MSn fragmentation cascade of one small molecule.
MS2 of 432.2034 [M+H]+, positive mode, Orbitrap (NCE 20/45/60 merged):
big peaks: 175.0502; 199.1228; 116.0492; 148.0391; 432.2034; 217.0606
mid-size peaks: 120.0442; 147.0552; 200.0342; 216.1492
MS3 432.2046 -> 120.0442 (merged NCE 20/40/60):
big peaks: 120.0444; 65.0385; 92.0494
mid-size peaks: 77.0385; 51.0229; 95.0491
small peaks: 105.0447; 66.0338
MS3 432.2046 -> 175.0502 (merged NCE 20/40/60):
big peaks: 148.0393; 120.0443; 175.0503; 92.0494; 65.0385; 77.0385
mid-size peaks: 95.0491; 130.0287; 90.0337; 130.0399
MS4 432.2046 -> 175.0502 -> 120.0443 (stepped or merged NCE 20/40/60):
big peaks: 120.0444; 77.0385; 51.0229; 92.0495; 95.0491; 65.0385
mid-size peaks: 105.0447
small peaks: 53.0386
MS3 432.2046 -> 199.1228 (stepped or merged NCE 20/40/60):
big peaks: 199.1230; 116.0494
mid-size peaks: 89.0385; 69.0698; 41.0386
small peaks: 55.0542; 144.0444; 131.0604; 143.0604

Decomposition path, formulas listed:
C24H26N5O3+ -(C17H20N4O2)-> C7H6NO+
C24H26N5O3+ -(C15H19N3O)-> C9H7N2O2+ -(C2HNO)-> C7H6NO+
C24H26N5O3+ -(C11H11N3O3)-> C13H15N2+
Neutral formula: C24H25N5O3
Best-matching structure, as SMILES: N#Cc1ccc(CN2CCC(NC(=O)CC3NC(=O)c4ccccc4NC3=O)CC2)cc1
